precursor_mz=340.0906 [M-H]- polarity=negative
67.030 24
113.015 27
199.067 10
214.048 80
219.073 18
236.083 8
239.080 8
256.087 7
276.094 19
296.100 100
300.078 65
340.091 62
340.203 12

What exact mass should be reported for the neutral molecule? 341.0987. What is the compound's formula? C15H14F3N3O3. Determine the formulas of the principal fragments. 300.078 C15H11FN3O3-, 296.100 C14H13F3N3O-, 276.094 C14H12F2N3O-, 256.087 C14H11FN3O-, 236.083 C14H10N3O-, 67.030 C3H3N2-. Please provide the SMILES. CN(Cc1ccccc1C(F)(F)F)C(=O)Cn1cc(C(=O)O)cn1. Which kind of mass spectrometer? Orbitrap ID-X. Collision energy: NCE 20%.
